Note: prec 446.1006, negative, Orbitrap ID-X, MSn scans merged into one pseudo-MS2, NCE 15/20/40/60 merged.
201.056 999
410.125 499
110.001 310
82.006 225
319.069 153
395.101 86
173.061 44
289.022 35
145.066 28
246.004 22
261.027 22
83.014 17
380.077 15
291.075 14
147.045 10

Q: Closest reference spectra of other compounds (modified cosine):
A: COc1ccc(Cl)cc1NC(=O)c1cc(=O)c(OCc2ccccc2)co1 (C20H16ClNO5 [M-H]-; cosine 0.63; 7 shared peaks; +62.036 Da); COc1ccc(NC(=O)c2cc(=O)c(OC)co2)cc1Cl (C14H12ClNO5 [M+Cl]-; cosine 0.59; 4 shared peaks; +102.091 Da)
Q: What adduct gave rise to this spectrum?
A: [M+Cl]-
Q: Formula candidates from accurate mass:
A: C22H21NO7 (-1.5 ppm), C11H23ClN9O4P (+3.1 ppm), C10H25Cl2F2N9S (+3.2 ppm); 86 CHNOPSFCl formulas within 5 ppm
Q: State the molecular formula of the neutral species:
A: C22H21NO7
Q: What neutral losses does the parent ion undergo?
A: ClH (hydrogen chloride) to 410.125
Q: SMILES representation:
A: COc1c(OC)cc(NC(=O)c2cc(=O)c(OCc3ccccc3)co2)cc1OC
